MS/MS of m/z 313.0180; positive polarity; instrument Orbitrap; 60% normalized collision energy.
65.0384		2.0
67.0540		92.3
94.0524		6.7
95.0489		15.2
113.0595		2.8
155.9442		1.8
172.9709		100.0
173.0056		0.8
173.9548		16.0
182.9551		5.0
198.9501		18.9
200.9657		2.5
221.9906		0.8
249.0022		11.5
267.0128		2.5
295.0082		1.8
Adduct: [M+H]+
Formula: C12H13BrN2O3
Precursor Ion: C12H14BrN2O3+
Smiles: O=C(O)C1CCC(C(=O)Nc2ccc(Br)cn2)C1
